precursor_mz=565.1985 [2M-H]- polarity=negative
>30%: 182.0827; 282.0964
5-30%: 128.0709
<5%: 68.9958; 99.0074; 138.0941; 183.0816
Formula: C11H16F3NO4
Smiles: O=C(O)C1CCN(C(=O)CCOCC(F)(F)F)CC1
Instrument: Bruker timsTOF Pro 2
Collision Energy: stepped 20/40/60 eV
Ccs: 238.2
